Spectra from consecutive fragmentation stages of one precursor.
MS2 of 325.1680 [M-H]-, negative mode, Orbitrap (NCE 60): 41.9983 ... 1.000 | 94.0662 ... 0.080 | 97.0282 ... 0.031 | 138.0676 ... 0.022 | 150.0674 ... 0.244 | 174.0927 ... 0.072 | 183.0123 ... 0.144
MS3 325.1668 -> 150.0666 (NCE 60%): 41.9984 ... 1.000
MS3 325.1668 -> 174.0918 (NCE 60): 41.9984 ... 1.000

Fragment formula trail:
C18H21N4O2- -(C11H13NO)-> C7H8N3O-
C18H21N4O2- -(C7H9N3O)-> C11H12NO-
1. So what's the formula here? C18H22N4O2
2. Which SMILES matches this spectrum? O=C(c1ccc2c(c1)CCCC2)N1CCCCC1c1nc(=O)[nH][nH]1
